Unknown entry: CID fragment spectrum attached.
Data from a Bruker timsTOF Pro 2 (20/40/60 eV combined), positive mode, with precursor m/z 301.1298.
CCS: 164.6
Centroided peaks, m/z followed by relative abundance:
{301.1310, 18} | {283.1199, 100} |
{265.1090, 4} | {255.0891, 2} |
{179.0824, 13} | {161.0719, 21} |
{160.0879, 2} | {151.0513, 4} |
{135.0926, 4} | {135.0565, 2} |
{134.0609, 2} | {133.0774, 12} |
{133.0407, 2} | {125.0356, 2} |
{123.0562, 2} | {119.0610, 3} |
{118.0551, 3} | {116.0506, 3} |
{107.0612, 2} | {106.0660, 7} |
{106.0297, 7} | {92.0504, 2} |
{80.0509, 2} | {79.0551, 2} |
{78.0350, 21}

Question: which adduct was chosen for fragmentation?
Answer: [M+H]+
Question: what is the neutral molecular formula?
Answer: C15H16N4O3
Question: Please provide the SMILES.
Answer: O=C(O)c1cn[nH]c1C1CCCCN1C(=O)c1ccccn1
